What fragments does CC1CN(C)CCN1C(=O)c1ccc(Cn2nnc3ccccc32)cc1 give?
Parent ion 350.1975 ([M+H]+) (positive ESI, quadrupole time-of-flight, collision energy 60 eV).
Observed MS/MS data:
1) 70.065	6 C4H8N+
2) 76.031	3 C6H4+
3) 77.039	13 C6H5+
4) 84.081	5 C5H10N+
5) 89.039	28 C7H5+
6) 90.047	100 C7H6+
7) 97.076	3 C5H9N2+
8) 98.084	8 C5H10N2+
9) 103.042	4 C7H5N+
10) 105.034	7 C7H5O+
11) 113.107	4 C6H13N2+
12) 118.042	31 C6H4N3+
13) 151.055	4
14) 152.063	16
15) 178.066	28
16) 179.074	85
Collision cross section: 196.8
